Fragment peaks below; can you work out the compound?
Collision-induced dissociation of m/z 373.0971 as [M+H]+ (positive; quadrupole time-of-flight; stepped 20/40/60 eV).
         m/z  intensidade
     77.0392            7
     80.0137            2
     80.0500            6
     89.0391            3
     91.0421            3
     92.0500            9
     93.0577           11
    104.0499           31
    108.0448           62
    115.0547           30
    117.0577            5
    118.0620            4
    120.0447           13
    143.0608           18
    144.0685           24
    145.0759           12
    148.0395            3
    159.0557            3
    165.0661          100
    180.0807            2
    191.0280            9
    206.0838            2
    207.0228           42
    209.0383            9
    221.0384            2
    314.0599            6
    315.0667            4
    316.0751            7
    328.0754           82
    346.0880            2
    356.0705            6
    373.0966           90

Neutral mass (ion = [M+H]+): 373.0971 - 1.0073 = 372.0898 Da.
formula_candidates=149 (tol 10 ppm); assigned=C17H16N4O4S; error=+1.6 ppm; rdbe=12
Fragments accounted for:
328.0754 C16H14N3O3S+, loss of formamide (or NH3 + CO) (CH3NO)
165.0661 C8H9N2O2+, loss of C9H8N2O2S
145.0759 C9H9N2+, loss of C8H8N2O4S
144.0685 C9H8N2+, loss of C8H9N2O4S
143.0608 C9H7N2+, loss of C8H10N2O4S
120.0447 C7H6NO+, loss of C10H11N3O3S
108.0448 C6H6NO+, loss of C11H11N3O3S
104.0499 C7H6N+, loss of C10H11N3O4S
93.0577 C6H7N+, loss of C11H10N3O4S
Substructures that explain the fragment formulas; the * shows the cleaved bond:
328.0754 *COc1ccc(NS(=O)(=O)c2cnn(-c3ccccc3)c2)cc1
165.0661 *Nc1ccc(OCC(N)=O)cc1
145.0759 *c1cnn(-c2ccccc2)c1
144.0685 *c1cnn(-c2ccccc2)c1
Compound: 2-[4-(1-phenyl-1H-pyrazole-4-sulfonamido)phenoxy]acetamide. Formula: C17H16N4O4S. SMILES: NC(=O)COc1ccc(NS(=O)(=O)c2cnn(-c3ccccc3)c2)cc1.
